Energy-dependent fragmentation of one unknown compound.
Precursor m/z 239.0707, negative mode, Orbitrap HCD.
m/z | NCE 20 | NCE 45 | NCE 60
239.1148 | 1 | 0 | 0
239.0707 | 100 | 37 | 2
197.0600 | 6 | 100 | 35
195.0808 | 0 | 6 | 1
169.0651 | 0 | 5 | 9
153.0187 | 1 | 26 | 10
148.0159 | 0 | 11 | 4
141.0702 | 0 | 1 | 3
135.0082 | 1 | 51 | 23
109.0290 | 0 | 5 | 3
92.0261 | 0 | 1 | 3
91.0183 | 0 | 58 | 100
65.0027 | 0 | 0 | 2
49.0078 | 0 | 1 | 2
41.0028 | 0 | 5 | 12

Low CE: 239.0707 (C15H11O3-) most intense. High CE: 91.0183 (C6H3O-) most intense.
Name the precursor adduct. [M-H]-
Note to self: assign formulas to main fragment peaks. 197.0600 C13H9O2-; 148.0159 C8H4O3-; 135.0082 C7H3O3-; 91.0183 C6H3O-; 41.0028 C2HO-
Neutral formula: C15H12O3
Chemical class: Flavonoids
Elucidated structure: O=C1CC(c2ccccc2)Oc2cc(O)ccc21
Molecule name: 7-hydroxyflavanone
What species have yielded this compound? Virola surinamensis, Zuccagnia punctata, Muntingia calabura, Dalbergia cochinchinensis and 1 more
